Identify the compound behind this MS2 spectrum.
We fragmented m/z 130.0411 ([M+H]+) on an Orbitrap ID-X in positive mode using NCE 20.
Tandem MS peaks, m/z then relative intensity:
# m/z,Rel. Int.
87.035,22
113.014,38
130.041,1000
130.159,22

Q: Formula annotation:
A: C4H4FN3O
Q: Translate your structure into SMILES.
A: Nc1[nH]c(=O)ncc1F
Q: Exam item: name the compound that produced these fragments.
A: 5-Fluorocytosine
